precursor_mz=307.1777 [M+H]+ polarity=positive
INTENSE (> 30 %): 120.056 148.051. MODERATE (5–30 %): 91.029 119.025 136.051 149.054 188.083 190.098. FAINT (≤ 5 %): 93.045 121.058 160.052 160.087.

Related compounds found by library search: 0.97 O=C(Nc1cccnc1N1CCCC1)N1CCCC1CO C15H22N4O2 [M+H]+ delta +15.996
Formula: C15H22N4O3
What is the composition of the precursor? C15H23N4O3+
Annotate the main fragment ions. 190.098 C10H12N3O+, 188.083 C10H10N3O+, 148.051 C7H6N3O+, 136.051 C6H6N3O+, 120.056 C6H6N3+, 119.025 C6H3N2O+, 93.045 C5H5N2+, 91.029 C5H3N2+
Propose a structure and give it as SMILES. O=C(Nc1cccnc1N1CCCC1)N1CC(O)CC1CO
Instrument: Bruker timsTOF Pro 2
Collision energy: 60 eV
